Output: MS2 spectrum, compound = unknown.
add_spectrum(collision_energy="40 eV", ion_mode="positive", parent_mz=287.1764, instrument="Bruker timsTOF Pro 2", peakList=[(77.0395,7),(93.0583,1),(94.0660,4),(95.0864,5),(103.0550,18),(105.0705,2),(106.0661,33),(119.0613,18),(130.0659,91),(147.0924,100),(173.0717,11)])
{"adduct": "[M+H]+", "fragments": "173.0717 C10H9N2O+, 147.0924 C9H11N2+, 119.0613 C7H7N2+, 103.0550 C8H7+, 95.0864 C7H11+, 77.0395 C6H5+", "diagnostic_ions": "77.0395 = phenyl", "formula": "C17H22N2O2", "smiles": "CC(C)C1OCCC1c1nc(CCc2ccccc2)no1"}
